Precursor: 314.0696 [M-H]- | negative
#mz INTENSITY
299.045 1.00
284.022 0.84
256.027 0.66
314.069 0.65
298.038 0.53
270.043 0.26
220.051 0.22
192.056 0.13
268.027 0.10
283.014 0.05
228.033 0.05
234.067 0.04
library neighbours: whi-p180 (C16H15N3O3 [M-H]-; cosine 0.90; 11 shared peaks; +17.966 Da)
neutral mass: 315.0775
formula: C16H14ClN3O2
fragments: 299.045 C15H10ClN3O2-; 284.022 C14H7ClN3O2-; 256.027 C13H7ClN3O-
rdbe: 11
class: Diazanaphthalenes / Benzodiazines
groups: methoxy, aniline nitrogen, benzene ring, pyrimidine, aryl chloride
name: Tyrphostin
smiles: COc1cc2ncnc(Nc3cccc(Cl)c3)c2cc1OC
instrument: Orbitrap ID-X, MSn scans merged into one pseudo-MS2
collision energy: stepped or merged NCE 20/30/40/60
